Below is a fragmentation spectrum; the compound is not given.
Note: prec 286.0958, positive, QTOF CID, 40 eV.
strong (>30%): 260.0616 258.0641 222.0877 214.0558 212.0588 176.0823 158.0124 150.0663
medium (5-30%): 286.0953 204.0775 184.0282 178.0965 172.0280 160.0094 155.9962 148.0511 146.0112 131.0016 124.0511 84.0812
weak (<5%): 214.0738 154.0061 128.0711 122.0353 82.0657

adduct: [M+H]+
precursor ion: C12H17ClN3O3+
fragments: 258.0641 C10H13ClN3O3+; 222.0877 C10H12N3O3+; 212.0588 C9H11ClN3O+; 204.0775 C10H10N3O2+; 178.0965 C9H12N3O+; 176.0823 C9H10N3O+; 158.0124 C5H5ClN3O+; 150.0663 C7H8N3O+
formula: C12H16ClN3O3
rdbe: 6
smiles: O=C(OCC)C1CCCN(c2cn[nH]c(=O)c2Cl)C1
name: ethyl 1-(5-chloro-6-oxo-1,6-dihydropyridazin-4-yl)piperidine-3-carboxylate
